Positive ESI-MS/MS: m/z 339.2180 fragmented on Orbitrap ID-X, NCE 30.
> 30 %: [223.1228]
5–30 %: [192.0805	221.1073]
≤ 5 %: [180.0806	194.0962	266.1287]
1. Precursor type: [M+H]+
2. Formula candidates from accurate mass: C20H26N4O (+0.2 ppm), C12H28ClFN8 (-0.7 ppm), C15H26F4N4 (+4.0 ppm); 13 CHNOPSFCl formulas within 5 ppm
3. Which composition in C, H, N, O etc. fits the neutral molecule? C20H26N4O
4. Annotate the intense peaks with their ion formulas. 223.1228 C15H15N2+; 221.1073 C15H13N2+; 192.0805 C14H10N+
5. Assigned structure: CCN(CC)C(=O)NC1C=C2c3cccc4[nH]cc(c34)CC2N(C)C1
6. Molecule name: Lisuride
